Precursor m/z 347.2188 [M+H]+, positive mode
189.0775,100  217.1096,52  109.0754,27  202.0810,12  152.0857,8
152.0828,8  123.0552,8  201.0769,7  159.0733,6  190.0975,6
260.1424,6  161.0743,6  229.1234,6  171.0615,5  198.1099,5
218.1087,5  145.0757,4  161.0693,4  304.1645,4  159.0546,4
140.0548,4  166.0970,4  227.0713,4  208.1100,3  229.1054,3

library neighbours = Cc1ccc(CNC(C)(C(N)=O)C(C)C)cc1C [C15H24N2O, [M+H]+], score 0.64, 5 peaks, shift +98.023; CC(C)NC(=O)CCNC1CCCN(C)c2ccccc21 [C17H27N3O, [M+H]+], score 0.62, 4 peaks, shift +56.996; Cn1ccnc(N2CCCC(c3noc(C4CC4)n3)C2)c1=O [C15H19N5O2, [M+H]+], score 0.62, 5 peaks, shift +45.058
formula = C17H26N6O2
fragments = 189.0775 C9H9N4O+, 152.0828 C7H10N3O+, 109.0754 C6H9N2+
groups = amide, alcohol, tertiary amine, pyrrolidine, pyrazole
smiles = CCn1nccc1CN(C)C(=O)c1nn(C)cc1CN1CCC(O)C1
instrument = Bruker timsTOF Pro 2
collision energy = 40 eV
ccs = 180.8
